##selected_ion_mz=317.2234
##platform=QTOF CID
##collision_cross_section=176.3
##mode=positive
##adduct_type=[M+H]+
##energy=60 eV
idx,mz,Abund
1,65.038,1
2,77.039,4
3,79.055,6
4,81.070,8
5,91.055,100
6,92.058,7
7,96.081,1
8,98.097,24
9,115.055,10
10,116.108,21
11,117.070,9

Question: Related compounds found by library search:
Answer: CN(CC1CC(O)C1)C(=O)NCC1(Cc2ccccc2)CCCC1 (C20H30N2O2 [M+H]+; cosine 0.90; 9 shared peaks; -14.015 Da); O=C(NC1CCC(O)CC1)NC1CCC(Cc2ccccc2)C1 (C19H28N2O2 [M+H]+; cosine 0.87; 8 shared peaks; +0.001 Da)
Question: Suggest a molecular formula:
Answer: C19H28N2O2
Question: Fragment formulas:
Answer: 117.070 C9H9+; 116.108 C6H14NO+; 115.055 C9H7+; 98.097 C6H12N+; 91.055 C7H7+
Question: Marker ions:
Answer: 91.055 = benzyl/tropylium, 77.039 = phenyl
Question: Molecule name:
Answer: N-[(1-benzylcyclobutyl)methyl]-4-(hydroxymethyl)piperidine-1-carboxamide
Question: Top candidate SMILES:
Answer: O=C(NCC1(Cc2ccccc2)CCC1)N1CCC(CO)CC1
